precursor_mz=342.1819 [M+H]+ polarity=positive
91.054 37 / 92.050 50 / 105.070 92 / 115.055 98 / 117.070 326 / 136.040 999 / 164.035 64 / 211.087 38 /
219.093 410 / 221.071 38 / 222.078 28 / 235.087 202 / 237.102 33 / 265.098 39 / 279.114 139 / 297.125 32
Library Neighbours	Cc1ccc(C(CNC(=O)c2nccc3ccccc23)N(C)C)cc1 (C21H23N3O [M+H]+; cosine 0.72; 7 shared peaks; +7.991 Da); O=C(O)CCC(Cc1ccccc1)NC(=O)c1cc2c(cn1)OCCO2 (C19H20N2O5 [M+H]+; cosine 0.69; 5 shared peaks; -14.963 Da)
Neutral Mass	341.1739
Formula	C19H23N3O3
Smiles	COC(=O)c1cccc(C(=O)NCC(c2ccc(C)cc2)N(C)C)n1
Name	methyl 6-{[2-(dimethylamino)-2-(4-methylphenyl)ethyl]carbamoyl}pyridine-2-carboxylate
Instrument	Bruker timsTOF Pro 2
Collision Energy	40 eV
Ccs	188.4
